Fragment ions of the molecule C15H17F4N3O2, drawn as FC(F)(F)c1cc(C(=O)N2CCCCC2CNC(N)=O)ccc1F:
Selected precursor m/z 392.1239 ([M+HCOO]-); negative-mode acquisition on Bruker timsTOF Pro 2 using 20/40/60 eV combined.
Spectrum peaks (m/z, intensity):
dominant [above 30% of base peak]: 163.0174 [C7H3F4-], 392.1234. intermediate [5-30%]: 143.0095, 303.1120 [C14H15F4N2O-], 346.1175 [C15H16F4N3O2-]. minor [below 5%]: 92.9952, 139.0874 [C7H11N2O-], 182.0926 [C8H12N3O2-].
